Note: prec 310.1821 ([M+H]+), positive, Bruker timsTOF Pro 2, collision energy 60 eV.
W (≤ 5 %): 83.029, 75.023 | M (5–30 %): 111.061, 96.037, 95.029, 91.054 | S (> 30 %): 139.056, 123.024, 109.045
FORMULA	C17H24FNO3
GROUPS	ester, methoxy, tertiary amine, benzene ring, aryl fluoride
SMILES	COC(=O)C(c1ccc(F)cc1)N(C)CCC1CCOCC1
